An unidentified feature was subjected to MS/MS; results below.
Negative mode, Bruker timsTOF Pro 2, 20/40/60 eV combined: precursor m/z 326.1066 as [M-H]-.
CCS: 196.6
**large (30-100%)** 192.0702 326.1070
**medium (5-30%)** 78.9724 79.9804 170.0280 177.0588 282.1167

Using [M-H]-, the arithmetic 326.1066 + 1.0073 gives 327.1139 Da for M.
Accurate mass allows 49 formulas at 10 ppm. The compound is C15H21NO5S (-0.5 ppm, 6 rings plus double bonds).
Main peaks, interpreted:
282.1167 C14H20NO3S-, loss of carbon dioxide (CO2)
192.0702 C7H14NO3S-, loss of C8H6O2
177.0588 C7H13O3S-, loss of C8H7NO2
170.0280 C7H8NO2S-, loss of C8H12O3
79.9804 H2NO2S-, loss of C15H18O3
78.9724 HNO2S-, loss of C15H19O3
Fragments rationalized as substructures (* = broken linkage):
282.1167 *c1ccc(CNS(=O)(=O)CCC2CCOCC2)cc1
192.0702 *NS(=O)(=O)CCC1CCOCC1
177.0588 *S(=O)(=O)CCC1CCOCC1
170.0280 *c1ccc(CNS(*)(=O)=O)cc1
Assigned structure O1CCC(CCS(=O)(=O)NCc2ccc(C(=O)O)cc2)CC1; molecular formula C15H21NO5S.
